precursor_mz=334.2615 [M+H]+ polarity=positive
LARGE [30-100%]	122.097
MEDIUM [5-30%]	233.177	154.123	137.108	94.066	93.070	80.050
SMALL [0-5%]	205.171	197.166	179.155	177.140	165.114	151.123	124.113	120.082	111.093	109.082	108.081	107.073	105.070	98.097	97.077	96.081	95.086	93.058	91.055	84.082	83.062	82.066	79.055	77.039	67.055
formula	C18H31N5O
fragments	233.177 C13H21N4+; 154.123 C9H16NO+; 137.108 C8H13N2+; 124.113 C8H14N+; 122.097 C8H12N+; 94.066 C6H8N+; 93.070 C7H9+; 80.050 C5H6N+
name	1-[(1-cyclopentyl-1H-1,2,3-triazol-4-yl)methyl]-N-(oxan-4-yl)piperidin-4-amine
smiles	C1CC(NC2CCN(Cc3cn(C4CCCC4)nn3)CC2)CCO1
instrument	Bruker timsTOF Pro 2
collision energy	40 eV
ccs	185.7
